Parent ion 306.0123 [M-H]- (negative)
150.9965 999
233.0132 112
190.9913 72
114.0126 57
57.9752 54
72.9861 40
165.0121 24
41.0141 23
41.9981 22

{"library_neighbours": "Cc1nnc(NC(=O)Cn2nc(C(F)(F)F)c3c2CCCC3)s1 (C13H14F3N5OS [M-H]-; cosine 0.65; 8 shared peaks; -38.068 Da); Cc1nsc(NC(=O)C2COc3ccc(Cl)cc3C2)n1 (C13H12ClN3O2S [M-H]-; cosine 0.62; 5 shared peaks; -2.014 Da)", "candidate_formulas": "C11H9N5O2S2 (-0.6 ppm), C9H11FN3O4PS (+1.3 ppm), C8H16ClFNO4PS (-4.7 ppm); 35 CHNOPSFCl formulas within 5 ppm", "formula": "C11H9N5O2S2", "groups": "amide; thiophene; pyrimidine", "smiles": "Cc1nnc(NC(=O)Cn2cnc3sccc3c2=O)s1", "instrument": "Orbitrap ID-X", "collision_energy": "60% (normalized)"}
